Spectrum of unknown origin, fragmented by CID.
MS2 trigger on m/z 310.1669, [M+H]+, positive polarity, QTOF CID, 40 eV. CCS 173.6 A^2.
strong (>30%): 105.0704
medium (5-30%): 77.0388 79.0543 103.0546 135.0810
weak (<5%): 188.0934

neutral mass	309.1590
precursor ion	C17H20N5O+
fragments	135.0810 C9H11O+, 105.0704 C8H9+, 79.0543 C6H7+
diagnostic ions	77.0388 = phenyl
formula	C17H19N5O
rdbe	11
smiles	COc1c(C)cccc1CNc1ncnc2c1ncn2C1CC1
